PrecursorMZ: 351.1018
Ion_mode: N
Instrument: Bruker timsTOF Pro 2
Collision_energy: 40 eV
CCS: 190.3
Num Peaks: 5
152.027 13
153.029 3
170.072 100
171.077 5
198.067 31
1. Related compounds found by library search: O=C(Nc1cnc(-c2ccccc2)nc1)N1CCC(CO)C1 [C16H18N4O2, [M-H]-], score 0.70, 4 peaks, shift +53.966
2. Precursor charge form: [M-H]-
3. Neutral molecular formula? C19H17ClN4O
4. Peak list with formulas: 198.067 C11H8N3O-, 170.072 C10H8N3-, 152.027 C8H7ClN-
5. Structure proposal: Cn1c(CC(=O)N2CCc3ccc(Cl)cc32)nnc1-c1ccccc1
